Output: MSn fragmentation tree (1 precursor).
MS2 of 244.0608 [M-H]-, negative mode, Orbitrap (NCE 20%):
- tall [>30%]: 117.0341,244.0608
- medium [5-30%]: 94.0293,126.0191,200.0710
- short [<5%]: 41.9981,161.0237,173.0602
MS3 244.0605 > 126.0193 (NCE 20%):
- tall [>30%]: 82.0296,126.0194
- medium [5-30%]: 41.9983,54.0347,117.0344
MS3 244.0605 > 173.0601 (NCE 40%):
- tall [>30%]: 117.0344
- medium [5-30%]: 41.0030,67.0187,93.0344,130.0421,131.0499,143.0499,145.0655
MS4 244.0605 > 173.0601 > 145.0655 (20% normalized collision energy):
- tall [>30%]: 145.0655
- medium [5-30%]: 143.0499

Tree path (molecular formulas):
C13H10NO4- -(C8H6O)-> C5H4NO3-
FORMULA: C13H11NO4
SMILES: c1cccc2oc(C(=O)NC3(C(=O)O)CC3)cc12
